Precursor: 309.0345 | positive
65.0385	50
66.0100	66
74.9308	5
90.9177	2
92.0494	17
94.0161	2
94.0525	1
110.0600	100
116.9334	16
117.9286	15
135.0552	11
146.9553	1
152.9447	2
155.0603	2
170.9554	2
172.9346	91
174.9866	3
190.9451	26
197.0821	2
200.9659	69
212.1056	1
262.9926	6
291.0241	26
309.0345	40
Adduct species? [M+H]+
What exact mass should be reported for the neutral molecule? 308.0273
Candidate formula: C12H13BrN4O
Can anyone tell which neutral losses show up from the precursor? H2O (water) to 291.0241
Structure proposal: c1nn(CC)c(C(=O)NCc2ccccn2)c1Br
MS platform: Orbitrap ID-X, MSn scans merged into one pseudo-MS2
Which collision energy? stepped or merged NCE 20/30/40/60
